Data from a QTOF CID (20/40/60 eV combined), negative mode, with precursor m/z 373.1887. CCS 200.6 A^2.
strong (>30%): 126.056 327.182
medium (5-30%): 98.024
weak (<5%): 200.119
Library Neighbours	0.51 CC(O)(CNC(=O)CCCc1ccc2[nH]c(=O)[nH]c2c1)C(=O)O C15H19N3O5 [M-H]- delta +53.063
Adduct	[M+HCOO]-
Formula	C18H24N4O2
Precursor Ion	C19H25N4O4-
Neutral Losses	CH2O2 (formic acid from the adduct) to 327.182
Name	1-[1-(2,5-dimethylphenyl)-5-methyl-1H-pyrazol-4-yl]-3-[1-(hydroxymethyl)cyclobutyl]urea
Smiles	Cc1ccc(C)c(-n2ncc(NC(=O)NC3(CO)CCC3)c2C)c1
